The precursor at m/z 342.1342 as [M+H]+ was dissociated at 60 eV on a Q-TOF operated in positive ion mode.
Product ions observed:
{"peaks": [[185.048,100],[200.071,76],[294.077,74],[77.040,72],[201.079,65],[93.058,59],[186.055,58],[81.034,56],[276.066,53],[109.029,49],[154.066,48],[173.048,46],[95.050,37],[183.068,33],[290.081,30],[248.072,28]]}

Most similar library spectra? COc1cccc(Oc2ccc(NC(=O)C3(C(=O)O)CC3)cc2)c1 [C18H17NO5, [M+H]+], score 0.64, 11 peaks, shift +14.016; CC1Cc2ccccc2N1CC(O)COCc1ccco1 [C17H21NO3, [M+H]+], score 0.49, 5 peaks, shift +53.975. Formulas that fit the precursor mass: C12H19N7O3S (-0.2 ppm), C19H19NO5 (+1.8 ppm), C15H15N7O3 (+9.6 ppm); 58 CHNOPSFCl formulas within 10 ppm. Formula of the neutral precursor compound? C19H19NO5. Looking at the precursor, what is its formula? C19H20NO5+. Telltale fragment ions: 77.040 = phenyl. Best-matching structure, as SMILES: COc1ccccc1Oc1ccc(NC(=O)C2(C(=O)O)CC2C)cc1.
